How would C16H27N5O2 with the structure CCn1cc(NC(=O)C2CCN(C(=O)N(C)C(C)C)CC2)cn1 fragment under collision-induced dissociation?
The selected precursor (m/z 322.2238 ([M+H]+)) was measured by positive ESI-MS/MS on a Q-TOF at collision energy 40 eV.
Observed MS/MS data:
249.135 <0.04> (C12H17N4O2+) | 206.130 <0.41> (C11H16N3O+) | 205.146 <0.03> (C11H17N4+) | 178.098 <0.04> (C9H12N3O+) | 162.103 <0.16> (C9H12N3+) | 138.067 <0.17> (C6H8N3O+) | 112.077 <1.00> (C6H10NO+) | 110.072 <0.36> (C5H8N3+) | 110.060 <0.05> (C6H8NO+) | 100.077 <0.13> (C5H10NO+) | 95.062 <0.02> (C5H7N2+) | 94.066 <0.10> (C6H8N+) | 84.081 <0.51> (C5H10N+) | 69.070 <0.03> (C5H9+) | 68.050 <0.03> (C4H6N+) | 67.055 <0.05> (C5H7+)
Ion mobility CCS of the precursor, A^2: 181.9
